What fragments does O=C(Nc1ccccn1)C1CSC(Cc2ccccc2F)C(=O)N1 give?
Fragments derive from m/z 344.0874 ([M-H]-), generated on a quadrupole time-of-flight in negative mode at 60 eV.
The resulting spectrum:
93.047 100
95.030 10 C6H4F-
95.033 5
133.012 13 C8H5S-
133.016 4
135.026 8
144.045 9 C9H6NO-
144.051 3
Ion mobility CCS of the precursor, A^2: 183.3
